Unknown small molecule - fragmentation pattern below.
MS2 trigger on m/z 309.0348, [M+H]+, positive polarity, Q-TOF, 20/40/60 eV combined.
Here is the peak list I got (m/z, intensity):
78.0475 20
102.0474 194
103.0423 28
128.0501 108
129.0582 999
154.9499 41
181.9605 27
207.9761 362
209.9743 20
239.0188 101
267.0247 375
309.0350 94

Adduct [M+H]+ -> M = 309.0348 - 1.0073 = 308.0275 Da
The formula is C12H13BrN4O (+0.8 ppm, RDBE 8).
With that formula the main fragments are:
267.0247 C10H12BrN4+, loss of ketene (C2H2O)
154.9499 C6H4Br+, loss of C6H10N4O
ID: c1cc(-n2cc(CN(C)C(C)=O)nn2)ccc1Br  FORMULA: C12H13BrN4O
